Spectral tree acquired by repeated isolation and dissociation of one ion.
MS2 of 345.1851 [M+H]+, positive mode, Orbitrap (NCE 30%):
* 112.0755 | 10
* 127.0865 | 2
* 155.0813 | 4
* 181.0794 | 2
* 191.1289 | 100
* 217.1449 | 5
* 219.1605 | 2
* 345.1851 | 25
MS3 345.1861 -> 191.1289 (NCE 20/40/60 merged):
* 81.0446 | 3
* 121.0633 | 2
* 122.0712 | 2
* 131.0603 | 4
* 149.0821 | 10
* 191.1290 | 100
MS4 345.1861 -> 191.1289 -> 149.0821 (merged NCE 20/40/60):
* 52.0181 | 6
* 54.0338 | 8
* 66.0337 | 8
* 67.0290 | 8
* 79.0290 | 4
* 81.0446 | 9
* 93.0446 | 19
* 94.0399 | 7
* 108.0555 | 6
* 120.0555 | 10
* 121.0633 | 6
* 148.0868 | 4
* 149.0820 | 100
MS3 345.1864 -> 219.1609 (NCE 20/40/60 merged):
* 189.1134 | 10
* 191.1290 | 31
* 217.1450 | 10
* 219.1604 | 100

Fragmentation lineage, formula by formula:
C17H25N6S+ -(C7H10N2S)-> C10H15N4+ -(C3H6)-> C7H9N4+
C17H25N6S+ -(C5H6N2S)-> C12H19N4+
1. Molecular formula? C17H24N6S
2. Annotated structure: Cc1nc(CN2CCN(c3nccc(N4CCCC4)n3)CC2)cs1
